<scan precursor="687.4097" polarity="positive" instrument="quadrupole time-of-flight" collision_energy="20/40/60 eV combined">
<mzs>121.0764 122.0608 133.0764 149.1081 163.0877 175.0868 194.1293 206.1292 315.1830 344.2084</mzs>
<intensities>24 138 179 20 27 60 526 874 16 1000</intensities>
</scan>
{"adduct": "[2M+H]+", "formula": "C18H25N5O2", "groups": "amide; lactam; pyrazole", "smiles": "CCc1[nH]ccc1C(=O)NCC1CCC(=O)N(C)C1c1cnn(C)c1"}
